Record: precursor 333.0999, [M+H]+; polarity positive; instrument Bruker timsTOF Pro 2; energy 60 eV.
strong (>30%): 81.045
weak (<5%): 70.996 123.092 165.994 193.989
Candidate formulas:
C13H15F3N4OS (+2.3 ppm), C11H18ClN6O2P (+2.7 ppm), C11H12N10OS (+3.0 ppm), C17H20Cl2F2 (+4.9 ppm), C10H22ClN2O6P (+6.7 ppm); 79 CHNOPSFCl formulas within 10 ppm
What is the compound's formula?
C13H15F3N4OS
Fragment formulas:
193.989 C6H3F3NOS+
Q: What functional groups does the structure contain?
amide; pyrazole; thiazole; trifluoromethyl
SMILES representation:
Cc1nc(C(F)(F)F)sc1C(=O)NCc1ccn(C(C)C)n1
